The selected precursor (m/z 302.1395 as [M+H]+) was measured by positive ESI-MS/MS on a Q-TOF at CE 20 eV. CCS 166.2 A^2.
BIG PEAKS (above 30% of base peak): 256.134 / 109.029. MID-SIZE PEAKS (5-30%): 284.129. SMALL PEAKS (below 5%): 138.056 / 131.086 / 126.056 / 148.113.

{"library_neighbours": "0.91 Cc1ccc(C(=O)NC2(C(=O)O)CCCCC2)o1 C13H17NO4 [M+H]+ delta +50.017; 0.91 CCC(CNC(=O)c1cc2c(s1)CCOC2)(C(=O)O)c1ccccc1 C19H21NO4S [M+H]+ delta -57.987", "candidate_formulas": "C14H20FNO5 (-1.1 ppm), C17H19NO4 (+2.7 ppm), C18H20FNS (+7.2 ppm), C11H24ClNO6 (+10.0 ppm); 31 CHNOPSFCl formulas within 10 ppm", "formula": "C17H19NO4", "fragments": "284.129 C17H18NO3+, 256.134 C16H18NO2+, 138.056 C7H8NO2+, 109.029 C6H5O2+", "groups": "carboxylic acid; amide; benzene ring; furan", "smiles": "CCC(CNC(=O)c1coc(C)c1)(C(=O)O)c1ccccc1"}
